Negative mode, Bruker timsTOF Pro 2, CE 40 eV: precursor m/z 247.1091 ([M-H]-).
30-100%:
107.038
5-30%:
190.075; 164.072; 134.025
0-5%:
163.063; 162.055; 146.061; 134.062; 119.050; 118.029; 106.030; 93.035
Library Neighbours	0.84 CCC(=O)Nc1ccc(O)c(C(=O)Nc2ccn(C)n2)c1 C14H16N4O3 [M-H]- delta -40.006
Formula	C13H16N2O3
Fragments	190.075 C10H10N2O2-; 164.072 C9H10NO2-; 134.062 C8H8NO-; 134.025 C7H4NO2-; 107.038 C6H5NO-
Groups	amide; phenol; benzene ring
Name	N-cyclopropyl-2-hydroxy-5-propanamidobenzamide
Smiles	CCC(=O)Nc1ccc(O)c(C(=O)NC2CC2)c1
